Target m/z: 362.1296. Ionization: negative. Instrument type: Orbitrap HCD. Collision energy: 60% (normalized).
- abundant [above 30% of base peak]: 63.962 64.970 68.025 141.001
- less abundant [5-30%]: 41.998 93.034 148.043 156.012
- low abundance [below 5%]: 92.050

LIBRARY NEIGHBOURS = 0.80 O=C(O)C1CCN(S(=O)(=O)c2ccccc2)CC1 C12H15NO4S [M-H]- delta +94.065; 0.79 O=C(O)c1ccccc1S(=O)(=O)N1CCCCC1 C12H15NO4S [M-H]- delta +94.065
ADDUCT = [M-H]-
NEUTRAL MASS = 363.1365
CANDIDATE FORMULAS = C16H21N5O3S (+1.0 ppm), C12H26FNO8S (+1.5 ppm), C15H23ClFN3O4 (+2.1 ppm), C11H22ClN9OS (+3.4 ppm), C11H21F4N5O2S (+4.6 ppm); 45 CHNOPSFCl formulas within 5 ppm
FORMULA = C16H21N5O3S
FRAGMENTS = 148.043 C5H10NO2S-, 141.001 C6H5O2S-, 68.025 C2H2N3-, 64.970 HO2S-, 63.962 O2S-
GROUPS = amide; sulfonamide; benzene ring; piperidine
SMILES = O=C(NCCn1cncn1)c1ccccc1S(=O)(=O)N1CCCCC1
